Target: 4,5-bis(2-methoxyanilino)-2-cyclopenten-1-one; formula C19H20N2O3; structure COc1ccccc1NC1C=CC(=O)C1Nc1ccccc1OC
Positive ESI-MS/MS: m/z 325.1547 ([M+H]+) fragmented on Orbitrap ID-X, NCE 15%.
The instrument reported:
325.1543 (100); 174.0913 (45); 307.1439 (33); 202.0861 (31); 134.0599 (10); 136.0757 (8); 124.0756 (3)
